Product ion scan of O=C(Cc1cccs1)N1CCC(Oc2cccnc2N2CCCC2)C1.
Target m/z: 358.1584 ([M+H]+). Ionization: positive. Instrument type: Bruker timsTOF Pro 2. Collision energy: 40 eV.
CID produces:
    m=96.045;h=2 C5H6NO+
    m=97.011;h=3 C5H5S+
    m=111.056;h=2
    m=123.056;h=19 C6H7N2O+
    m=163.087;h=15 C9H11N2O+
    m=165.103;h=100 C9H13N2O+
    m=194.064;h=5 C10H12NOS+
    m=358.160;h=4 C19H24N3O2S+
